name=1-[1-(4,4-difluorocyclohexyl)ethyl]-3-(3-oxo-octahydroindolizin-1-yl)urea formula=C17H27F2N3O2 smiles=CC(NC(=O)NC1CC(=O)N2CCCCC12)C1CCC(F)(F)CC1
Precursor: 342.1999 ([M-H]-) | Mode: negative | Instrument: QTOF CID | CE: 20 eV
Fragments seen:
- abundant, over 30%: 185.1101,205.1175,342.1999
- less abundant, 5 to 30%: 322.1905
Ion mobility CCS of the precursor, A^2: 184.7
